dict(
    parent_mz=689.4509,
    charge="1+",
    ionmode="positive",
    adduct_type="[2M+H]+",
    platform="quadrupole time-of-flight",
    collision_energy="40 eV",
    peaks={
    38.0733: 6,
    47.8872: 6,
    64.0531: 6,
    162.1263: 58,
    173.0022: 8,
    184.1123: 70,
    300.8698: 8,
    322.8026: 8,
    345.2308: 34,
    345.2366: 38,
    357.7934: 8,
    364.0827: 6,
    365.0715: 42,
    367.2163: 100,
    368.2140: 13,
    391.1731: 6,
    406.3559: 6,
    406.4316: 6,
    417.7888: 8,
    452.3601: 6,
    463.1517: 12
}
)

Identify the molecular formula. C19H28N4O2
Q: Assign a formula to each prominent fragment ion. 162.1263 C11H16N+
Which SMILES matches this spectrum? CCNC(=O)N1CCC(NC(=O)N2Cc3ccccc3C(C)(C)C2)C1
What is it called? N-[1-(ethylcarbamoyl)pyrrolidin-3-yl]-4,4-dimethyl-1,2,3,4-tetrahydroisoquinoline-2-carboxamide
